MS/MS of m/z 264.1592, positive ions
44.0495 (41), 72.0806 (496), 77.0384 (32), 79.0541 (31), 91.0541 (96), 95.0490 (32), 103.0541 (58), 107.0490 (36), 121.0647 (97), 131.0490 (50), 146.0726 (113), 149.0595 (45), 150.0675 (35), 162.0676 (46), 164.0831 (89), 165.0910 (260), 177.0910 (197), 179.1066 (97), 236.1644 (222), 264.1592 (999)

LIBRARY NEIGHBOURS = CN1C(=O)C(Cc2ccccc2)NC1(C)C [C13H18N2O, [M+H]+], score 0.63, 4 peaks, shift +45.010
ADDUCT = [M+H]+
FORMULA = C15H21NO3
SMILES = CCCN1CCc2cc(OC)c(OC)cc2CC1=O
INSTRUMENT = Orbitrap ID-X, MSn scans merged into one pseudo-MS2
COLLISION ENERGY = stepped or merged NCE 20/30/40/45/60
